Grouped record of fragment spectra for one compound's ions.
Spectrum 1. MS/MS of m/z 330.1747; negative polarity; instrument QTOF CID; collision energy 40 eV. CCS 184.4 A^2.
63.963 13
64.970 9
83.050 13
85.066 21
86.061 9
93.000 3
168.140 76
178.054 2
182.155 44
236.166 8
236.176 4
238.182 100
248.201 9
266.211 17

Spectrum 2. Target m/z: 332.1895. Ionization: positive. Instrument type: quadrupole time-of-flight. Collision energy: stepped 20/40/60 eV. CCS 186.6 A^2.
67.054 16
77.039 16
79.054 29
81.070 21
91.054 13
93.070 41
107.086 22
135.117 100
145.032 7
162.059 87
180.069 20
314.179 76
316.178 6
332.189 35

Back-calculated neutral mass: 331.1820 from 330.1747 as [M-H]-, 331.1822 from 332.1895 as [M+H]+.
{"formula": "C16H29NO4S", "fragments": "from the [M-H]- precursor, 266.211 C16H28NO2-; 238.182 C14H24NO2-; 182.155 C11H20NO-; 168.140 C10H18NO-; 85.066 C5H9O-", "smiles": "O=C(CCCC1CCCCC1)NCC1(O)CCS(=O)(=O)CC1"}
